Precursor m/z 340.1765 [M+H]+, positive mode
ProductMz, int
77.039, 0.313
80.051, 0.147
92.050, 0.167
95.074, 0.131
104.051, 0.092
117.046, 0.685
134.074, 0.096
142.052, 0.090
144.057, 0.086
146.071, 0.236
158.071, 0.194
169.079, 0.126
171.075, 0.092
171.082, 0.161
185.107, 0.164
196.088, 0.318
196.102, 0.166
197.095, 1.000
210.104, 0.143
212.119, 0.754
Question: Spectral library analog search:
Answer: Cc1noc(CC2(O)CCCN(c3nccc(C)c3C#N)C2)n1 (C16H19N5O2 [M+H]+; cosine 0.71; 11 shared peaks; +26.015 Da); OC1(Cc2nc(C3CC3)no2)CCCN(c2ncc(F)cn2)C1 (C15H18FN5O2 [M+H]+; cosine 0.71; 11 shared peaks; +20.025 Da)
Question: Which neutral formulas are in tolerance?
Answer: C10H22F5N5O2 (-0.4 ppm), C18H21N5O2 (-0.9 ppm), C12H27Cl2N7 (-3.8 ppm), C17H26ClN3O2 (-6.3 ppm); 30 CHNOPSFCl formulas within 10 ppm
Question: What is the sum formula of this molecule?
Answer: C18H21N5O2
Question: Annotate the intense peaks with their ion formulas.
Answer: 196.088 C12H10N3+, 117.046 C7H5N2+, 77.039 C6H5+
Question: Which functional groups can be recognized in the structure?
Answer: alcohol; nitrile; pyridine; piperidine
Question: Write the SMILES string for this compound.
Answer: Cc1ccc(C#N)c(N2CCCC(O)(Cc3nc(C4CC4)no3)C2)n1
Question: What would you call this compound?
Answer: 2-{3-[(3-cyclopropyl-1,2,4-oxadiazol-5-yl)methyl]-3-hydroxypiperidin-1-yl}-6-methylpyridine-3-carbonitrile
Question: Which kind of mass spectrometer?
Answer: Bruker timsTOF Pro 2
Question: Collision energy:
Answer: 60 eV
Question: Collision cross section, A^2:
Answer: 183.8
